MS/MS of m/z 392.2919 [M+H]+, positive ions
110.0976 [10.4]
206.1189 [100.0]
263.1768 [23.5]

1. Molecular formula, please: C22H37N3O3
2. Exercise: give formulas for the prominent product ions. 263.1768 C15H23N2O2+, 206.1189 C12H16NO2+, 110.0976 C7H12N+
3. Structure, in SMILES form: COc1cc(NC2CCN(C(C)C(=O)N(C(C)C)C(C)C)CC2)cc(OC)c1
4. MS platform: Bruker timsTOF Pro 2
5. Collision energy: 40 eV
6. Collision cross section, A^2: 208.3
